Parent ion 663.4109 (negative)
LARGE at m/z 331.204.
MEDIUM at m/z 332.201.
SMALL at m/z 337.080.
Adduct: [2M-H]-
Formula: C19H28N2O3
Fragments: 331.204 C19H27N2O3-
Instrument: Bruker timsTOF Pro 2
Collision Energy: stepped 20/40/60 eV
Ccs: 261.9
